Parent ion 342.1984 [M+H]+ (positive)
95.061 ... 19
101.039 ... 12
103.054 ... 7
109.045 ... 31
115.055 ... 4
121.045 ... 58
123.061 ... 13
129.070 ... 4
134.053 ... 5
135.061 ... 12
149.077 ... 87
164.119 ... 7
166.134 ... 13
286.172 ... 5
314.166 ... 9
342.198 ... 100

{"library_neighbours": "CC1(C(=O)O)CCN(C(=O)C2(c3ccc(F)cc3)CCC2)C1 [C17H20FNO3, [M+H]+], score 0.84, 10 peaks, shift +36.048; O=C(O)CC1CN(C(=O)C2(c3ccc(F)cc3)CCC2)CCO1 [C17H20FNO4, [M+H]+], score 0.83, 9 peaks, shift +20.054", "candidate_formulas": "C14H32ClN3O2S (+2.2 ppm), C20H24FN3O (+2.3 ppm), C12H23N9O3 (-3.7 ppm), C20H27N3S (-4.2 ppm), C13H21F2N9 (+6.8 ppm); 30 CHNOPSFCl formulas within 10 ppm", "formula": "C20H24FN3O", "fragments": "166.134 C9H16N3+, 149.077 C10H10F+, 121.045 C8H6F+, 109.045 C7H6F+, 95.061 C5H7N2+", "rdbe": "10", "groups": "amide, benzene ring, pyrrolidine, pyrazole, aryl fluoride", "smiles": "Cn1cc(CC2CCN(C(=O)C3(c4cccc(F)c4)CCC3)C2)cn1", "instrument": "Bruker timsTOF Pro 2", "collision_energy": "stepped 20/40/60 eV", "ccs": "173.9"}
